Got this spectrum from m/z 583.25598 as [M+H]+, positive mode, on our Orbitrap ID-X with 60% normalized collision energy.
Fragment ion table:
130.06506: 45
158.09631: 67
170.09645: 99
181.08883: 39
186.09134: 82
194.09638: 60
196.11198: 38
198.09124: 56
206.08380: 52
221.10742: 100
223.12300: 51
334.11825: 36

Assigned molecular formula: C33H34N4O6. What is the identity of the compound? Okaramine D. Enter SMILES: COC1C2(O)C(=O)N3C=CC(C)(C)c4[nH]c5ccccc5c4C=C3C(=O)N2C23C(CO)C(C)(C)N2c2ccccc2C13O.
